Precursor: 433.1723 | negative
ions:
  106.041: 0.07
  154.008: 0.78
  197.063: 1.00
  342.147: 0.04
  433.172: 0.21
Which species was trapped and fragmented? [M-H]-. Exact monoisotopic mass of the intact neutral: 434.1788. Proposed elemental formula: C21H27FN4O3S. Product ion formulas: 197.063 C10H13O2S-, 106.041 C5H4N3-. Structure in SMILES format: CC(C)S(=O)(=O)c1ccc(CC(=O)NCC2CCN(c3ncc(F)cn3)CC2)cc1. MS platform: Orbitrap ID-X. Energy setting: stepped or merged NCE 20/30/60.
